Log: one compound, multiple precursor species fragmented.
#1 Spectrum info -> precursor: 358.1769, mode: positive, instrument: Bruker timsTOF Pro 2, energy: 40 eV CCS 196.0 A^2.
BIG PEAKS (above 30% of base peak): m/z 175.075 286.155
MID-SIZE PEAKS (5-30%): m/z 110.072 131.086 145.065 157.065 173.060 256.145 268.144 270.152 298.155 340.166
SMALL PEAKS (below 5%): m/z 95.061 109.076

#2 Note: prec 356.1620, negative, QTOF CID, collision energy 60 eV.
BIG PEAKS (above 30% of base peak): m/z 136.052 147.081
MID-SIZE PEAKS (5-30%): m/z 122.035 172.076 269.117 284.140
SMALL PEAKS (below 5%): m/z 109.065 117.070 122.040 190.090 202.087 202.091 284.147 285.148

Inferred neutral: 357.1696 from 358.1769 as [M+H]+; 357.1693 from 356.1620 as [M-H]-
1. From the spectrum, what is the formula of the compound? C19H23N3O4
2. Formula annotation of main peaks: from the [M-H]- precursor, 284.140 C16H18N3O2-; 172.076 C11H10NO-; 147.081 C10H11O-; 136.052 C6H6N3O-
3. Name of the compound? 3-{3,5-dimethyl-4-[3-(oxolan-3-yl)benzamido]-1H-pyrazol-1-yl}propanoic acid
4. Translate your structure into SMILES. OC(=O)CCn1nc(C)c(NC(=O)c2cccc(C3CCOC3)c2)c1C
